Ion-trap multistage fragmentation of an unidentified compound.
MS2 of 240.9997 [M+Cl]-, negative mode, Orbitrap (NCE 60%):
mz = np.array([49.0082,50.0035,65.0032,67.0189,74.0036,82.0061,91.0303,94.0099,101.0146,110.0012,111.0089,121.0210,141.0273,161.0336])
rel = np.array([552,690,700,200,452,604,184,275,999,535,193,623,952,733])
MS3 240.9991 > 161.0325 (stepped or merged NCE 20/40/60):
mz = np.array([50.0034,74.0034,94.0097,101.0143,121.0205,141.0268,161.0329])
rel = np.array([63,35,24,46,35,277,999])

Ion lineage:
C7H5ClF3N2O2- -(CHClO2)-> C6H4F3N2-
Top-ranked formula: C7H5F3N2O2. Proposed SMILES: Nc1ccc(C(F)(F)F)nc1C(=O)O.
